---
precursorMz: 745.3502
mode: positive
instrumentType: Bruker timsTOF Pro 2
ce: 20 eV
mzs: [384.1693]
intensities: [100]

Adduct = [2M+Na]+
Formula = C19H24FN3O3
Precursor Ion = C38H48F2N6NaO6+
Fragments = 384.1693 C19H24FN3NaO3+
